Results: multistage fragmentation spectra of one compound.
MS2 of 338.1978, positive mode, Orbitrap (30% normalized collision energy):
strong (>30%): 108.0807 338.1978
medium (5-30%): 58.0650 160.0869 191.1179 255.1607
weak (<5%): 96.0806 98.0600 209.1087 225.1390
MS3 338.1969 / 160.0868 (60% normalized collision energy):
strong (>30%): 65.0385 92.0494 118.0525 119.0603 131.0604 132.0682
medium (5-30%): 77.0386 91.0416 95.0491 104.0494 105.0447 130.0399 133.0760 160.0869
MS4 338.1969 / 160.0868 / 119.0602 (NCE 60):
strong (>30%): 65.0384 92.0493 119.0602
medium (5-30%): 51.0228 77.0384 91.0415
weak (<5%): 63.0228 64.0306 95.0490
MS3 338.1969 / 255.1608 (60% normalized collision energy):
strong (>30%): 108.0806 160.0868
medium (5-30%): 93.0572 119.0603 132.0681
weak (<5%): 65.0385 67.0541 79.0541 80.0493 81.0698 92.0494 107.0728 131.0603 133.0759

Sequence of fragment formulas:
C19H24N5O+, minus C10H14N2O gives C9H10N3+, minus C2H3N gives C7H7N2+
C19H24N5O+, minus C4H5NO gives C15H19N4+
Ion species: [M+H]+. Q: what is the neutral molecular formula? C19H23N5O. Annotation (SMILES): Cc1cc(CN2CC3CN(c4nc5ccccc5n4C)CC3C2)no1.
